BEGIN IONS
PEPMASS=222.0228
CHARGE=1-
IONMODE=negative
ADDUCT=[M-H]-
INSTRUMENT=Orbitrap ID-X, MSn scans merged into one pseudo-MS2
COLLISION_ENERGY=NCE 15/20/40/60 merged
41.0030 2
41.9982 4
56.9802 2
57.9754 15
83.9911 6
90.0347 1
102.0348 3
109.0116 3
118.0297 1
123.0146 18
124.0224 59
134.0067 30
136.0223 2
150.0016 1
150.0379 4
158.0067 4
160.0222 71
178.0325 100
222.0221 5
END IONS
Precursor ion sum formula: C10H8NO3S-
Marker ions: 41.9982 = cyanate
What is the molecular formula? C10H9NO3S
Q: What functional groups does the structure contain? carboxylic acid, lactam, thioether, benzene ring
Best-matching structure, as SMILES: O=C(O)CC1Sc2ccccc2NC1=O
